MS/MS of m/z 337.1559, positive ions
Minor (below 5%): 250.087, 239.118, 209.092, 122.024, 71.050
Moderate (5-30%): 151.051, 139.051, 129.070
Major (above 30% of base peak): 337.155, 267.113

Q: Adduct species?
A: [M+H]+
Q: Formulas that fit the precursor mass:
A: C12H22ClFN6O2 (+2.8 ppm), C14H22F2N2O5 (-3.1 ppm), C20H20N2O3 (+3.7 ppm), C8H20F4N8S (+5.5 ppm), C20H23ClF2 (+8.9 ppm); 51 CHNOPSFCl formulas within 10 ppm
Q: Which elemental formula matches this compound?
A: C20H20N2O3
Q: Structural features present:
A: amide; benzene ring; pyridine
Q: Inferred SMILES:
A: O=C(NC1C2Cc3ccccc3C21)c1ccnc(OC2CCOC2)c1
Q: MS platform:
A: Bruker timsTOF Pro 2
Q: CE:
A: 20 eV
Q: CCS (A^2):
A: 189.3
